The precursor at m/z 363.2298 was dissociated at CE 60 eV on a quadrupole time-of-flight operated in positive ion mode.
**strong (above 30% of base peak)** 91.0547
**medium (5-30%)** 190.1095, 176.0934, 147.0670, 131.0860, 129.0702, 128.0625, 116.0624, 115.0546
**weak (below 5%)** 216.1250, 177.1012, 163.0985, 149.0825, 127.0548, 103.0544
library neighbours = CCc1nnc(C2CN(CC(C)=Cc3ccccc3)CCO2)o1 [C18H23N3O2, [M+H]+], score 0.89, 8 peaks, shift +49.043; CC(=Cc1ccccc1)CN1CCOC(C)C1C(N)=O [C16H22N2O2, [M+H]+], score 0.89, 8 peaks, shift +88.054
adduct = [M+H]+
neutral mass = 362.2219
candidate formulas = C21H26N6 (+1.7 ppm), C20H36ClFS (+4.1 ppm), C15H28F2N6O2 (-4.6 ppm), C15H30F4N2O3 (+9.0 ppm); 32 CHNOPSFCl formulas within 10 ppm
formula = C21H26N6
rdbe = 12
smiles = Cc1nc(N2CCN(Cc3ccccc3C3CC3)CC2)c2cnn(C)c2n1
